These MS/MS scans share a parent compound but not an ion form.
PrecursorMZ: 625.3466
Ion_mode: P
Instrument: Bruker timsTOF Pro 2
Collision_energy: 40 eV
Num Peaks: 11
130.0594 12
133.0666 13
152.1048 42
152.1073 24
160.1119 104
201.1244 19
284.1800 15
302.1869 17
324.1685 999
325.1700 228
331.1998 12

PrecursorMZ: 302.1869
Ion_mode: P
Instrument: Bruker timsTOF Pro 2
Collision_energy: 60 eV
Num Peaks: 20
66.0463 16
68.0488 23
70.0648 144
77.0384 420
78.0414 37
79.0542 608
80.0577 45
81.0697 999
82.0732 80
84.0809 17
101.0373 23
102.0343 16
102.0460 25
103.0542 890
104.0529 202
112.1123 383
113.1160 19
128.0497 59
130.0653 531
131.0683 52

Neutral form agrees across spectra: 301.1787 from 625.3466 as [2M+Na]+, 301.1796 from 302.1869 as [M+H]+.
1. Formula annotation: C17H23N3O2
2. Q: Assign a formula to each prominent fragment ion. from the [M+H]+ precursor, 130.0653 C9H8N+; 103.0542 C8H7+; 81.0697 C6H9+; 79.0542 C6H7+; 77.0384 C6H5+
3. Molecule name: 1-[1-(3-cyanophenyl)ethyl]-3-[(2-hydroxycyclopentyl)methyl]-3-methylurea
4. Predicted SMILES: CC(NC(=O)N(C)CC1CCCC1O)c1cccc(C#N)c1
